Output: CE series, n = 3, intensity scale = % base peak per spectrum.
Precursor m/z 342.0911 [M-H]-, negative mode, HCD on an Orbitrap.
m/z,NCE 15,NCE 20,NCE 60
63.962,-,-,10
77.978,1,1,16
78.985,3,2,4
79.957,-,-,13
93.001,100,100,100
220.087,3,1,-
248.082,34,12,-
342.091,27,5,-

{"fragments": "248.082 C15H10N3O-, 93.001 C2H5O2S-, 79.957 O3S-, 77.978 CH2O2S-, 63.962 O2S-", "formula": "C17H17N3O3S", "smiles": "CS(=O)(=O)CC(=O)NCc1ccc(-n2cnc3ccccc32)cc1"}
